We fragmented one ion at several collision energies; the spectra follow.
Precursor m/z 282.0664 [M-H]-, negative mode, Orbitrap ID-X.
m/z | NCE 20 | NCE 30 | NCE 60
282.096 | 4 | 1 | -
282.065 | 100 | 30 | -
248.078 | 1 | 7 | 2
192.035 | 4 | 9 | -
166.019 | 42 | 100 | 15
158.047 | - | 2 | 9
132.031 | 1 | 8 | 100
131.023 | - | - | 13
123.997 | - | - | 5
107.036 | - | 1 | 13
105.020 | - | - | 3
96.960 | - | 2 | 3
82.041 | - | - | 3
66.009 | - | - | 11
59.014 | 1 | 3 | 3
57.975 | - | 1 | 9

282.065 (C10H12N5O3S-) dominates at low energy and 132.031 (C5H2N5-) at high energy.
Which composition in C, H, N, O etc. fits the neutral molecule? C10H13N5O3S. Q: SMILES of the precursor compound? Nc1nc(S)c2ncn(C3CC(O)C(CO)O3)c2n1.
